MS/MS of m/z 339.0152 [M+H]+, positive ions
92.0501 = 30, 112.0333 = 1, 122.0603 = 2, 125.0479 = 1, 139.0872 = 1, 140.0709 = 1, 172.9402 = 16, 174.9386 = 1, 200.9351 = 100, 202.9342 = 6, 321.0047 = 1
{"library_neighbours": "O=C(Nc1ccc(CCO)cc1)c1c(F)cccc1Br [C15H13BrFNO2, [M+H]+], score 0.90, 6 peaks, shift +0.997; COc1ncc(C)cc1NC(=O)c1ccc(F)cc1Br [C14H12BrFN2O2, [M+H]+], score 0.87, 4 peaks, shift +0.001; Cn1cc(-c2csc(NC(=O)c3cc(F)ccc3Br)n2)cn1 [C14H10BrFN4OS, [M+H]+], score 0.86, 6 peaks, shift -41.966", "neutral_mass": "338.0066", "formula": "C14H12BrFN2O2", "smiles": "COc1ccc(C)nc1NC(=O)c1cc(F)ccc1Br", "instrument": "Bruker timsTOF Pro 2", "collision_energy": "40 eV", "ccs": "162.9"}
